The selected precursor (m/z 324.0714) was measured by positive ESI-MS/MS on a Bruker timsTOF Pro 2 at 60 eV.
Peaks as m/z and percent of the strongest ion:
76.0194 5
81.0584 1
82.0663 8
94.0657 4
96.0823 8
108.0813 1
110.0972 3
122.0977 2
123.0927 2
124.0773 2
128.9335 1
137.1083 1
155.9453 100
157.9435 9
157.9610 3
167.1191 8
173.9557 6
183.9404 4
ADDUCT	[M+H]+
FORMULA	C14H18BrN3O
SMILES	CN1CC2CCCN(C(=O)c3ncccc3Br)C2C1
